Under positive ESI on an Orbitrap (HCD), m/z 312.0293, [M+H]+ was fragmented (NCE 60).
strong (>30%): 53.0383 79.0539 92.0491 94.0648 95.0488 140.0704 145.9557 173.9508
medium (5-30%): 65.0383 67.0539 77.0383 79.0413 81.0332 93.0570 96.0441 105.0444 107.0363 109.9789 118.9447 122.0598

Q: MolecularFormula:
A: C13H11Cl2N3O2
Q: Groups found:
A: amide; methoxy; pyridine; aryl chloride
Q: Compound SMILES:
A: COc1cccc(CNC(=O)c2c(Cl)cncc2Cl)n1
